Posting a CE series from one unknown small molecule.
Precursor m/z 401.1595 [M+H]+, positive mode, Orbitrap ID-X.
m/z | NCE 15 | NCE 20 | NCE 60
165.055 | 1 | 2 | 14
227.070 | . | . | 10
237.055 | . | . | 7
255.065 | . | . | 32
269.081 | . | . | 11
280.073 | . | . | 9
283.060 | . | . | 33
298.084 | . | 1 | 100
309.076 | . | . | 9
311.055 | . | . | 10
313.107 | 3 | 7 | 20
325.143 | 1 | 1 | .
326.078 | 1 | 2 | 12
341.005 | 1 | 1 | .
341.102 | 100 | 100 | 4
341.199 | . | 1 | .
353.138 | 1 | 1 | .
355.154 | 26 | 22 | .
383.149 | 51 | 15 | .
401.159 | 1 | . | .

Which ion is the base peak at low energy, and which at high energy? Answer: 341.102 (C19H17O6+) and 298.084 (C17H14O5+), respectively.
Write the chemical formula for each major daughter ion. 383.149 C22H23O6+, 355.154 C21H23O5+, 341.102 C19H17O6+, 326.078 C18H14O6+, 313.107 C18H17O5+, 298.084 C17H14O5+, 283.060 C16H11O5+, 269.081 C16H13O4+. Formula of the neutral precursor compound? C22H24O7. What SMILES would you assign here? COC1=C(OC)C(=O)C23C(=C1)CC(C)C2(C)C(O)c1cc2c(c(OC)c13)OCO2. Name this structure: Heteroclitin G.
